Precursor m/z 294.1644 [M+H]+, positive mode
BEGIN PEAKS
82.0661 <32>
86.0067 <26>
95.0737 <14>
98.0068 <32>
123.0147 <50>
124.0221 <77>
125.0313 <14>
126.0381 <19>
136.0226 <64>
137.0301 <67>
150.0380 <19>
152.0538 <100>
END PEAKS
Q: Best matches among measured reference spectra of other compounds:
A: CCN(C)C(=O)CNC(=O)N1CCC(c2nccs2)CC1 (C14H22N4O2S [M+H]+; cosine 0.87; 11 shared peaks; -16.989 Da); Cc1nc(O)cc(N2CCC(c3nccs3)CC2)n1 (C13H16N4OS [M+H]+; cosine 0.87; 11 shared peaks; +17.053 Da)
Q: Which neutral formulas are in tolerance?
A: C10H18F3N7 (-1.6 ppm), C15H23N3OS (+3.2 ppm), C12H27N3OS2 (-8.3 ppm), C8H20FN9S (+8.5 ppm), C12H19N7O2 (-9.9 ppm); 18 CHNOPSFCl formulas within 10 ppm
Q: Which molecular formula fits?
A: C15H23N3OS
Q: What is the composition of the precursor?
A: C15H24N3OS+
Q: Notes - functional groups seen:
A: urea, piperidine, thiazole
Q: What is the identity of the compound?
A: N-cyclohexyl-4-(1,3-thiazol-2-yl)piperidine-1-carboxamide
Q: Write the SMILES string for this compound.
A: O=C(NC1CCCCC1)N1CCC(c2nccs2)CC1
Q: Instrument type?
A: Bruker timsTOF Pro 2
Q: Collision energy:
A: 60 eV
Q: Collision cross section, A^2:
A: 170.2
